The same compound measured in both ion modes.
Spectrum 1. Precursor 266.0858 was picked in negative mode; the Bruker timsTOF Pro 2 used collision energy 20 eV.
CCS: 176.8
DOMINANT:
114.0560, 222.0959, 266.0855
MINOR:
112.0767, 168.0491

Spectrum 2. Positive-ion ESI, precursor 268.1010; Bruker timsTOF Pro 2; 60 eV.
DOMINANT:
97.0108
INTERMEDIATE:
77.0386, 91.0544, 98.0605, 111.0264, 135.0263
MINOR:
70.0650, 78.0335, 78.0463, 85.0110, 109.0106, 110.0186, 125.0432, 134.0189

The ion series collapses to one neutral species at 267.0931 from 266.0858 as [M-H]-, 267.0937 from 268.1010 as [M+H]+.
{"formula": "C13H17NO3S", "fragments": "from the [M-H]- precursor, 222.0959 C12H16NOS-; 168.0491 C8H10NOS-; 114.0560 C5H8NO2-", "smiles": "O=C(O)C1CCN(C(=O)CCCc2cccs2)C1", "name": "1-[4-(thiophen-2-yl)butanoyl]pyrrolidine-3-carboxylic acid"}
